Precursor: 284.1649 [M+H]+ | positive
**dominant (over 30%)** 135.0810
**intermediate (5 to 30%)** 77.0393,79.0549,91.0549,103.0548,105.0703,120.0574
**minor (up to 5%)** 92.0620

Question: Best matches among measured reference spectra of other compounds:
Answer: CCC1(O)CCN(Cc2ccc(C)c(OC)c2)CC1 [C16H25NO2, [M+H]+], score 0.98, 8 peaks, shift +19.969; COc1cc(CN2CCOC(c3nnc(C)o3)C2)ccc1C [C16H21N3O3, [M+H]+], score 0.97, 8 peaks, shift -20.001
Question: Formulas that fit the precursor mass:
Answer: C9H23FN5O2P (+1.0 ppm), C18H21NO2 (+1.4 ppm), C8H22FN7OS (-5.1 ppm); 18 CHNOPSFCl formulas within 10 ppm
Question: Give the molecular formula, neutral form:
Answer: C18H21NO2
Question: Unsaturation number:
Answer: 9
Question: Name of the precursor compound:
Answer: N-[(3-methoxy-4-methylphenyl)methyl]-3,4-dihydro-2H-1-benzopyran-3-amine
Question: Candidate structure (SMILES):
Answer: c12ccccc1OCC(NCc1ccc(C)c(OC)c1)C2
Question: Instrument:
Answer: Bruker timsTOF Pro 2
Question: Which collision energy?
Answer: 40 eV
Question: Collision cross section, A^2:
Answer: 172.8
